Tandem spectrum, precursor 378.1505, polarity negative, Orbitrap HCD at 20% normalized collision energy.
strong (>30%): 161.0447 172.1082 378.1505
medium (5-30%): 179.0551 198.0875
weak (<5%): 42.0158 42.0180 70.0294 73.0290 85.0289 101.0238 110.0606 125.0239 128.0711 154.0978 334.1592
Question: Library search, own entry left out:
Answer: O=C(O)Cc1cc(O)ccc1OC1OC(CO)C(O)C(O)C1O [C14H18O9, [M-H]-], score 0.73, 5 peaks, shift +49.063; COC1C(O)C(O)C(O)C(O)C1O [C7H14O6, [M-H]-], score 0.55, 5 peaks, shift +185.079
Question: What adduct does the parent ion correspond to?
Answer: [M-H]-
Question: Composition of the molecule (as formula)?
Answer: C14H25N3O9
Question: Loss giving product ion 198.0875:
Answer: C6H12O6
Question: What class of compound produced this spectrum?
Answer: Organooxygen compounds / Carbohydrates and carbohydrate conjugates
Question: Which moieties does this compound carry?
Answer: carboxylic acid, alcohol, primary amine
Question: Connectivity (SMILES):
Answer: C1(O)C(O)C(O)C(O)C(OC2OC(C)C(N=C(N)C(=O)O)CC2N)C1O
Question: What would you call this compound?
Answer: Kasuminl
Question: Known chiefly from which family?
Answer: Streptomycetaceae
